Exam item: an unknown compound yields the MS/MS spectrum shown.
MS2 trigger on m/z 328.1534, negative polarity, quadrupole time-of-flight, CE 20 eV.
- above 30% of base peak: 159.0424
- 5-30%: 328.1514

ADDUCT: [M-H]-
FORMULA: C17H22F3NO2
SMILES: CC1CC(CCNC(=O)Cc2cccc(C(F)(F)F)c2)CCO1
